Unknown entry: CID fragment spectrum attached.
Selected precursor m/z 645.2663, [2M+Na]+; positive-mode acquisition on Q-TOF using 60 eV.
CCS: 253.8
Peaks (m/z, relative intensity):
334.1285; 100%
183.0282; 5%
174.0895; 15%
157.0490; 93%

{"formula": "C16H17N5O2", "smiles": "O=C(Nc1nc2ccccn2n1)NC(CO)Cc1ccccc1"}
